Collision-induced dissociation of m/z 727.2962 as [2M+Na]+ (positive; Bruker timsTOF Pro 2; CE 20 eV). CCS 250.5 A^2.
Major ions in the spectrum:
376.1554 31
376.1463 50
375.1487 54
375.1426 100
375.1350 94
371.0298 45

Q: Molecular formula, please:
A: C19H20N4O3
Q: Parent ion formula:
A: C38H40N8NaO6+
Q: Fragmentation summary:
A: 375.1426 C19H20N4NaO3+
